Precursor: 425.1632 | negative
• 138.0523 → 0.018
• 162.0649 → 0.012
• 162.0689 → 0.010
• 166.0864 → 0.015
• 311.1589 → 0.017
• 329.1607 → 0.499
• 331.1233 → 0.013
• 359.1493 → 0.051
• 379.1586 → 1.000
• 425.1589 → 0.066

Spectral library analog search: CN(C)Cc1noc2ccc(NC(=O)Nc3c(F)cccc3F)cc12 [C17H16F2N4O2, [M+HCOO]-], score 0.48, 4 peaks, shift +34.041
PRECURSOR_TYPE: [M+HCOO]-
Neutral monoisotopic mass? 380.1660
Formula: C18H22F2N4O3
Molecular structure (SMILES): c1cc(CNC(=O)NC2CCc3[nH]ncc3C2)c(OC(F)F)c(OCC)c1
Instrument: Bruker timsTOF Pro 2
Collision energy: 20 eV
CCS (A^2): 198.8
